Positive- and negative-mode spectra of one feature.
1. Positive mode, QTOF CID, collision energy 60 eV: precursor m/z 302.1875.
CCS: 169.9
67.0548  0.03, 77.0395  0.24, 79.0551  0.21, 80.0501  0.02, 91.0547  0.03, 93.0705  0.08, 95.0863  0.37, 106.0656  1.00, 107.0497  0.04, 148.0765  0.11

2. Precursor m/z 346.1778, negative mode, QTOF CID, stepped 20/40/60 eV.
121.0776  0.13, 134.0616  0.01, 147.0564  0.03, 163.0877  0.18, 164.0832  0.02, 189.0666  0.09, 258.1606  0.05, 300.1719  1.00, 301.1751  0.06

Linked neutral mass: 301.1802 from 302.1875 as [M+H]+; 301.1796 from 346.1778 as [M+HCOO]-
Formula: C17H23N3O2
Fragments: from the [M+H]+ precursor, 148.0765 C9H10NO+; 106.0656 C7H8N+; 95.0863 C7H11+; 79.0551 C6H7+; 77.0395 C6H5+
Name: N-{3-[({[(cyclohex-3-en-1-yl)methyl]carbamoyl}amino)methyl]phenyl}acetamide
Smiles: CC(=O)Nc1cccc(CNC(=O)NCC2CC=CCC2)c1
